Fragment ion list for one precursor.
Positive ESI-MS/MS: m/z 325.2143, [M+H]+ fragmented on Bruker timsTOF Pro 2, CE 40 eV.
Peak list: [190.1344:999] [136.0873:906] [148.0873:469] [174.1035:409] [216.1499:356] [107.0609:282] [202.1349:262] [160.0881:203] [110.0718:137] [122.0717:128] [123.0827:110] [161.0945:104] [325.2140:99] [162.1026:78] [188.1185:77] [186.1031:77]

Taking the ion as [M+H]+, the neutral mass is 325.2143 - 1.0073 = 324.2070 Da.
10 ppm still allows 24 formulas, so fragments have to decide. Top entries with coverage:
C15H25FN6O -1.1 ppm, 96%
C18H24N6 +2.4 ppm, 98%
C15H28N6S -8.0 ppm, 98%
Result: C18H24N6 (+2.4 ppm, RDBE 10). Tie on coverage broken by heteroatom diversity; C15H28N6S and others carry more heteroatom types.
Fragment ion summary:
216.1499 C13H18N3+, loss of C5H7N3
202.1349 C12H16N3+, loss of C6H9N3
190.1344 C11H16N3+, loss of C7H9N3
174.1035 C10H12N3+, loss of C8H13N3
160.0881 C9H10N3+, loss of C9H15N3
148.0873 C8H10N3+, loss of C10H15N3
136.0873 C7H10N3+, loss of C11H15N3
110.0718 C5H8N3+, loss of C13H17N3
107.0609 C6H7N2+, loss of C12H18N4
Each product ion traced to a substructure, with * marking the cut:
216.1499 *C1CN(c2nc(C)cnc2C)CC1C1CC1
148.0873 *CN(C*)c1nc(C)cnc1C
110.0718 *c1nc(C2CC2)n[nH]1
107.0609 *c1nc(C)cnc1C
In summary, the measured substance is Cc1cnc(C)c(N2CC(c3nc(C4CC4)n[nH]3)C(C3CC3)C2)n1, of composition C18H24N6.
The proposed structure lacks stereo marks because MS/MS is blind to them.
